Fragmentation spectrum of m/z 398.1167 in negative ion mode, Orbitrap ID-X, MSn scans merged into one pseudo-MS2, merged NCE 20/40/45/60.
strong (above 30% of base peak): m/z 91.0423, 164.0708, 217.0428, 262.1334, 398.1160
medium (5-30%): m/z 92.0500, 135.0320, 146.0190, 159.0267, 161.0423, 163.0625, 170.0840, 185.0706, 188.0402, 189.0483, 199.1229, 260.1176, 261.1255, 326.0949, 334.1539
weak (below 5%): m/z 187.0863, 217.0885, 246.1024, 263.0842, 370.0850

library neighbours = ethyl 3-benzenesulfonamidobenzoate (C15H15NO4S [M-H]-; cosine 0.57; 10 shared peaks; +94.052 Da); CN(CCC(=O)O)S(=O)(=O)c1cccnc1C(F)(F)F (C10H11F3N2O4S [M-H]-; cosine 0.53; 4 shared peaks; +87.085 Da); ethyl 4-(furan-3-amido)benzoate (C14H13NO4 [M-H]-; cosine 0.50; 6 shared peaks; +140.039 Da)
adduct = [M-H]-
formula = C20H21N3O4S
fragments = 217.0428 C11H9N2OS-, 164.0708 C9H10NO2-, 91.0423 C6H5N-
class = Pyrazoles
smiles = CCOC(=O)c1cccc(NS(=O)(=O)c2cc(-c3cc(C)[nH]n3)ccc2C)c1
name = ETHYL 3-[2-METHYL-5-(3-METHYL-1H-PYRAZOL-5-YL)BENZENESULFONAMIDO]BENZOATE
